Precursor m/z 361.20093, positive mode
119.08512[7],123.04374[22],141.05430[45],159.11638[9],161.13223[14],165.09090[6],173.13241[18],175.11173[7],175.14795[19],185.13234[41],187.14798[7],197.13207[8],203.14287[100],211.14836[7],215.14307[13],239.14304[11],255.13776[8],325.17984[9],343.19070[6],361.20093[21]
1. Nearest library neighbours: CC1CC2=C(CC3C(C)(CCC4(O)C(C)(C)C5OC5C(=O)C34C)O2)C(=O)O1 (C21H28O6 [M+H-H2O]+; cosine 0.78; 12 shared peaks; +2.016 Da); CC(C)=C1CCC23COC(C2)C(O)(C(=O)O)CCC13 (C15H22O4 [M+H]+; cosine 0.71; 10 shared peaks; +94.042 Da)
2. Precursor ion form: [M+H]+
3. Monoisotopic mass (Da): 360.1937
4. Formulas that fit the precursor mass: C21H28O5 (-0.1 ppm), C9H29ClN10OS (+0.4 ppm), C12H30F2N6S2 (-1.4 ppm), C22H24N4O (-3.8 ppm), C14H26ClFN8 (-4.6 ppm); 25 CHNOPSFCl formulas within 5 ppm
5. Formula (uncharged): C21H28O5
6. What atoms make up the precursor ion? C21H29O5+
7. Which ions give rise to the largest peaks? 203.14287 C14H19O+, 185.13234 C14H17+, 175.14795 C13H19+, 141.05430 C7H9O3+, 123.04374 C7H7O2+
8. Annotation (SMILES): CC1CC(=O)C2=C(O1)OC1(C)CCC3C(C)(C)C4OC4C(=O)C3(C)C1C2
9. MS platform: Orbitrap ID-X
10. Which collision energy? 30% (normalized)
